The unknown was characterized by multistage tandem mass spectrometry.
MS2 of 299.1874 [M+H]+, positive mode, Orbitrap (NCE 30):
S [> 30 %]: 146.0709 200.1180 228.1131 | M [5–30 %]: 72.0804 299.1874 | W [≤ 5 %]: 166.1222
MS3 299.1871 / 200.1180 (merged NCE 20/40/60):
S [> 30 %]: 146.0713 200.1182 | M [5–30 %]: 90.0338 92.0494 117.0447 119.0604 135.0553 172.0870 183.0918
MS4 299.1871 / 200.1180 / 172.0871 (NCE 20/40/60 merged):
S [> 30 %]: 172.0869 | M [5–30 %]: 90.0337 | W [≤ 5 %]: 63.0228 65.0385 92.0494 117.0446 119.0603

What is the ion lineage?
C17H23N4O+, minus C5H9NO gives C12H14N3+, minus C2H4 gives C10H10N3+
1. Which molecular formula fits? C17H22N4O
2. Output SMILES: N1(c2nc(C)ccc2C#N)CCC(C(=O)N2CCCC2)CC1
